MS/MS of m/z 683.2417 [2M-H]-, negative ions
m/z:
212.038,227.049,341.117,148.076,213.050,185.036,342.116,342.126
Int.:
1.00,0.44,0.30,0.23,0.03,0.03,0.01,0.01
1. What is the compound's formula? C15H22N2O5S
2. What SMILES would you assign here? O=S(=O)(NC(CC(C)C)C(=O)O)c1ccc(C)c(NC(C)=O)c1
3. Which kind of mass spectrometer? Bruker timsTOF Pro 2
4. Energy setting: 60 eV
5. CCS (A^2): 245.2
